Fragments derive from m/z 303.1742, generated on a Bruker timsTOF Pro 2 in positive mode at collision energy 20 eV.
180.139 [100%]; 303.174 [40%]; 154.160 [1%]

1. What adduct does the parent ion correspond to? [M+H]+
2. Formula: C14H26N2O3S
3. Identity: N-(2-methanesulfonylethyl)-3-azaspiro[5.5]undecane-3-carboxamide
4. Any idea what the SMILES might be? CS(=O)(=O)CCNC(=O)N1CCC2(CCCCC2)CC1
